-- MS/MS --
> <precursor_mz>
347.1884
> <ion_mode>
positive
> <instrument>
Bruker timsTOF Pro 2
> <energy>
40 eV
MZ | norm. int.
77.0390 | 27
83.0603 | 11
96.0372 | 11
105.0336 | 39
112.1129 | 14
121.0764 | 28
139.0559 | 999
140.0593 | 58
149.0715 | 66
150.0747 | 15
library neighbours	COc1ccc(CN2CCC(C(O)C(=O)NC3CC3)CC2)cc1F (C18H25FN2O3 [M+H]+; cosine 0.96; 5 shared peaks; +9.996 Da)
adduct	[M+H]+
neutral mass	346.1805
candidate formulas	C18H23FN4O2 (+1.8 ppm), C11H28F2N6S2 (+7.6 ppm), C13H21F3N8 (-8.7 ppm), C15H24F6N2 (-9.4 ppm); 46 CHNOPSFCl formulas within 10 ppm
formula	C18H23FN4O2
fragments	149.0715 C8H9N2O+, 139.0559 C8H8FO+, 105.0336 C7H5O+
smiles	COc1ccc(CNCC2CC(=O)N(C)C2c2nccn2C)cc1F
